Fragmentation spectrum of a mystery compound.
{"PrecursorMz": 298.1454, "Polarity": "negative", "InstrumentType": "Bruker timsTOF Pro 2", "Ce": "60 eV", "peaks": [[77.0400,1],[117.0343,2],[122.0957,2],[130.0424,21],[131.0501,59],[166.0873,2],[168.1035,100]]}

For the [M-H]- case the neutral comes to 298.1454 + 1.0073 = 299.1527 Da.
At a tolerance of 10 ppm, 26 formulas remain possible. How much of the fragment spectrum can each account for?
C11H21N7OS -0.5 ppm, 99%
C18H21NO3 +1.8 ppm, 99%
C15H22FNO4 -2.0 ppm, 99%
C13H22ClN5O +4.6 ppm, 99%
Candidate C18H21NO3 preferred (+1.8 ppm, RDBE 9); candidates such as C11H21N7OS achieve the same coverage only with more heteroatom kinds.
Reading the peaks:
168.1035 C9H14NO2-, loss of C9H6O
131.0501 C9H7O-, loss of C9H13NO2
130.0424 C9H6O-, loss of C9H14NO2
The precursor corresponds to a C18H21NO3 species with structure O=C(O)C1CC2CCCCC2N1C(=O)C1Cc2ccccc21.
